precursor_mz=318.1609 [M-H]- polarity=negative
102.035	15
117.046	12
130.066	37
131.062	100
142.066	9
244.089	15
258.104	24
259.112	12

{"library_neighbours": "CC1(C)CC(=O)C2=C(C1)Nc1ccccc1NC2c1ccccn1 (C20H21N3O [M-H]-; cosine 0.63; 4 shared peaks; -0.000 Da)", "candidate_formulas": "C12H22F5N3O (-0.4 ppm), C20H21N3O (-0.9 ppm), C12H23ClFN7 (-1.8 ppm); 11 CHNOPSFCl formulas within 5 ppm", "formula": "C20H21N3O", "precursor_ion": "C20H20N3O-", "smiles": "Cc1[nH]c2ccccc2c1Cc1nc2ccccc2n1CC(C)O", "instrument": "Orbitrap ID-X", "collision_energy": "NCE 60%"}
